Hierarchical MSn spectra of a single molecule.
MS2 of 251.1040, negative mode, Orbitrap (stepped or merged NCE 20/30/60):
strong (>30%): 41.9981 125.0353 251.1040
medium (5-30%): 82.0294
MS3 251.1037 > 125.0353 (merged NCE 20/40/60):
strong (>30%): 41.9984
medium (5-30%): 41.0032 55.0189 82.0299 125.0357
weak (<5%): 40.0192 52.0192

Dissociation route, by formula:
C12H15N2O4- -(C7H10O2)-> C5H5N2O2-
- Which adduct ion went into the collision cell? [M-H]-
- Formula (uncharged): C12H16N2O4
- In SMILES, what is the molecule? Cc1ncoc1C(=O)NCC(CC1CC1)C(=O)O
- Name: 2-(cyclopropylmethyl)-3-[(4-methyl-1,3-oxazol-5-yl)formamido]propanoic acid
